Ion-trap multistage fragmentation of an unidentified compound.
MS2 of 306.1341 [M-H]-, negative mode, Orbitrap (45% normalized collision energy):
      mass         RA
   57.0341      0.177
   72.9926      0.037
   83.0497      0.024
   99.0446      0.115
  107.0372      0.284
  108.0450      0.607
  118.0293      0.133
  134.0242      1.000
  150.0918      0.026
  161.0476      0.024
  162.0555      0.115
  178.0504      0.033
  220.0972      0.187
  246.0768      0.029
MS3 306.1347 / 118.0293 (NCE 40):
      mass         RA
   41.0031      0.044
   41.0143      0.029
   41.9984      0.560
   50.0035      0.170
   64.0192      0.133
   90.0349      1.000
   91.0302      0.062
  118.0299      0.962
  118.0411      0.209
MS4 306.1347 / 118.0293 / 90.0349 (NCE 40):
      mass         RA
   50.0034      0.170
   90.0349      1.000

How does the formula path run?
C16H20NO5-, minus C9H16O4 gives C7H4NO-, minus CO gives C6H4N-
Write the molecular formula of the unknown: C16H21NO5. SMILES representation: CCCOc1ccccc1NC(=O)C1CC(C)C(C(=O)O)O1.
